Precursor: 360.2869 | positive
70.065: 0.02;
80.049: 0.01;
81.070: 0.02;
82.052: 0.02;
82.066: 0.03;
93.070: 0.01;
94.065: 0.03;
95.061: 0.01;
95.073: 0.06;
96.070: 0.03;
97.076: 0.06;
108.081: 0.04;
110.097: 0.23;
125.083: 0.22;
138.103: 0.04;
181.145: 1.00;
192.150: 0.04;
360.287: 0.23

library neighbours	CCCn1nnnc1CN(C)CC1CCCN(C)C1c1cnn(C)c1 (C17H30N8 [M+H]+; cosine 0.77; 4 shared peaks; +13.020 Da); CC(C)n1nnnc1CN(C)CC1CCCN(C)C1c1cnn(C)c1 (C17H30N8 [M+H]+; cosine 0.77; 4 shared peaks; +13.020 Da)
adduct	[M+H]+
formula	C19H33N7
fragments	181.145 C9H17N4+; 125.083 C5H9N4+; 110.097 C7H12N+; 97.076 C5H9N2+; 95.073 C6H9N+
groups	tertiary amine, piperidine, imidazole
smiles	CN(Cc1cn(C(C)(C)C)nn1)CC1CCCN(C)C1c1cncn1C
instrument	Bruker timsTOF Pro 2
collision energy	20/40/60 eV combined
ccs	190.1
